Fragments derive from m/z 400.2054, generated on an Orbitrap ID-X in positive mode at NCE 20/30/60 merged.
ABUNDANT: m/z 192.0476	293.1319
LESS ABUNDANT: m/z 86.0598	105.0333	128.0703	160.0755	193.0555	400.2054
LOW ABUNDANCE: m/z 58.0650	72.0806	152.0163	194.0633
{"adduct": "[M+H]+", "formula": "C22H29N3O2S", "smiles": "CC(C)NC(=O)CSc1ccccc1C(=O)N(C)CCN(C)c1ccccc1"}
